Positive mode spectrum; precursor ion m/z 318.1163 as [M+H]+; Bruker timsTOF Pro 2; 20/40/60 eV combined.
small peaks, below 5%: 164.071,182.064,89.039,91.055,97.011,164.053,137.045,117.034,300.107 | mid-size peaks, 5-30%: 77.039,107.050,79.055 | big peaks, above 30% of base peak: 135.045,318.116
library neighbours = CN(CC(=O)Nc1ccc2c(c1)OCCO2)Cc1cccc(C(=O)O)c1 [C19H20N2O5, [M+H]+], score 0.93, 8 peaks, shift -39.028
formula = C17H19NO3S
fragments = 164.071 C9H10NO2+, 135.045 C8H7O2+, 107.050 C7H7O+, 79.055 C6H7+, 77.039 C6H5+
diagnostic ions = 91.055 = benzyl/tropylium, 77.039 = phenyl
groups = carboxylic acid; alcohol; tertiary amine; benzene ring; pyrrolidine; thiophene
smiles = O=C(O)c1cccc(CN2CC(CO)C(c3ccsc3)C2)c1
name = 3-{[(3S,4R)-3-(hydroxymethyl)-4-(thiophen-3-yl)pyrrolidin-1-yl]methyl}benzoic acid
